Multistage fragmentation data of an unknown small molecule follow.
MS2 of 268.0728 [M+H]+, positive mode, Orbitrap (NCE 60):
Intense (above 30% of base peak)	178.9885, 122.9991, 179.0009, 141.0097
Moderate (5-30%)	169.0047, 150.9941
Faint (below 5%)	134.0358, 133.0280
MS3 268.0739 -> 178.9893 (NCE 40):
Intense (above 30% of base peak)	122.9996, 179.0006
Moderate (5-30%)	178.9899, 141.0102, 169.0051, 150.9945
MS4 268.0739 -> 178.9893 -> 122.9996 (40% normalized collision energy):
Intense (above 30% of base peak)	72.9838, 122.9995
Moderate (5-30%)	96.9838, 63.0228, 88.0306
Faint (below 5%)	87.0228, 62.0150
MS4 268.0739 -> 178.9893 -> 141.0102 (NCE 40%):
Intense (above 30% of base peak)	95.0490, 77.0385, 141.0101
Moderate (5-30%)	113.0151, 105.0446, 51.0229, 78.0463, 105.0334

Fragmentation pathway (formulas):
C13H15ClNO3+ -(C4H11NO)-> C9H4ClO2+ -(C2O2)-> C7H4Cl+
FORMULA	C13H14ClNO3
SMILES	CC(C)(O)CNC(=O)c1ccc(Cl)c2occc12
NAME	7-chloro-N-(2-hydroxy-2-methylpropyl)-1-benzofuran-4-carboxamide
